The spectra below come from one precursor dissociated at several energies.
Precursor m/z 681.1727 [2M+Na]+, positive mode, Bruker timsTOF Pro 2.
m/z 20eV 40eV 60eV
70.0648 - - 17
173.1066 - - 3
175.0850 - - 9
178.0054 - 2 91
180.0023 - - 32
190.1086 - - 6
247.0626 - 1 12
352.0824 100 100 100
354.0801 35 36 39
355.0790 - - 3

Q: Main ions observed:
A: 352.0824 C17H16ClN3NaO2+; 178.0054 C9H5ClNO+; 70.0648 C4H8N+
Q: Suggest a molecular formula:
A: C17H16ClN3O2
Q: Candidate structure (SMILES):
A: Cc1cc(C2CCCN2C(=O)c2cc3cc(Cl)ccc3[nH]2)no1
